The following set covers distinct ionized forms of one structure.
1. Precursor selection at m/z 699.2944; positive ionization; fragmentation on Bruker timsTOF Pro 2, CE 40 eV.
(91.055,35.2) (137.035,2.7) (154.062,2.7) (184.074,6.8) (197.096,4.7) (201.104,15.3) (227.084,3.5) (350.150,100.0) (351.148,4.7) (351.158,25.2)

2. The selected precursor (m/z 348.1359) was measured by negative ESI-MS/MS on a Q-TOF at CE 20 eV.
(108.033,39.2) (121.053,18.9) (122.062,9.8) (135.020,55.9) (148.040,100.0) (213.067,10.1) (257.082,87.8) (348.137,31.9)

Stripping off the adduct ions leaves 349.1436 from 699.2944 as [2M+H]+, 349.1432 from 348.1359 as [M-H]-.
1. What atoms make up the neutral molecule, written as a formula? C20H19N3O3
2. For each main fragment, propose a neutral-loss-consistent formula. from the [2M+H]+ precursor, 350.150 C20H20N3O3+; 201.104 C12H13N2O+; 91.055 C7H7+
3. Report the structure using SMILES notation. O=C(NCc1cccc(O)c1)Nc1ccc(OCc2ccccc2)nc1
